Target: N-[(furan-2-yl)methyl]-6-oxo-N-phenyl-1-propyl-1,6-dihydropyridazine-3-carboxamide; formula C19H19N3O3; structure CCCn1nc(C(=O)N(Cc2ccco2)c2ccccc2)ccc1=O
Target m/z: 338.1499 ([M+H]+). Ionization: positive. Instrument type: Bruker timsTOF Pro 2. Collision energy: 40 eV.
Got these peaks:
80.014 5 C4H2NO+
81.034 100 C5H5O+
82.053 3 C4H6N2+
95.061 8 C5H7N2+
96.038 9
97.040 19 C4H5N2O+
109.040 8 C5H5N2O+
110.048 11 C5H6N2O+
119.037 3 C7H5NO+
123.019 9 C5H3N2O2+
123.056 30 C6H7N2O+
132.045 3 C8H6NO+
137.072 11 C7H9N2O+
138.079 12 C7H10N2O+
165.066 9 C8H9N2O2+
172.076 6 C11H10NO+
173.083 4 C11H11NO+
228.077 9 C12H10N3O2+
Ion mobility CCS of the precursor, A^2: 180.7
